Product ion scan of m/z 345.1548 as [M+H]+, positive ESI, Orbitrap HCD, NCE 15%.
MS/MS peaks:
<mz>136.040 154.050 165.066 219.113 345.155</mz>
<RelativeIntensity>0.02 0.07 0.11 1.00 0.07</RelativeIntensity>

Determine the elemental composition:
C17H20N4O4
Candidate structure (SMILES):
N1(C(=O)c2cccn(C)c2=O)CCCC(Oc2nccnc2OC)C1
